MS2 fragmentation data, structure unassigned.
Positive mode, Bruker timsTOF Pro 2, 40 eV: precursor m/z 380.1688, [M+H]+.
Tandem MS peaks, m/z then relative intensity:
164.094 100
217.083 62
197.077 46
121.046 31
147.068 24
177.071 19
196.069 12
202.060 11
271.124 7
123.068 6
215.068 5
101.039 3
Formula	C21H19F2N5
Groups	aniline nitrogen, benzene ring, pyrazole, pyrimidine, aryl fluoride
Smiles	Cc1nc(NC(Cc2cccc(F)c2)c2cccc(F)c2)c2cnn(C)c2n1
Name	N-[1,2-bis(3-fluorophenyl)ethyl]-1,6-dimethyl-1H-pyrazolo[3,4-d]pyrimidin-4-amine
